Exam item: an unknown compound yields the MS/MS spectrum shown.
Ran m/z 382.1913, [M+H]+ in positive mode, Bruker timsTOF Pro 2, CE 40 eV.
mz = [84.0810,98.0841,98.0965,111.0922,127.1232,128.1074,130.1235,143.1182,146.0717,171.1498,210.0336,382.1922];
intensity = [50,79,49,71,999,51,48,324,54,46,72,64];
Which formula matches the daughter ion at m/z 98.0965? C6H12N+
Predicted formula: C17H27N5O3S
Ring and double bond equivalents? 7
Anyone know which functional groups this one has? methoxy, tertiary amine, sulfonamide, pyridine, piperazine, pyrazole
Which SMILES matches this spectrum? CCC1CN(S(=O)(=O)c2cnc3c(c2)c(C)nn3C)CCN1CCOC
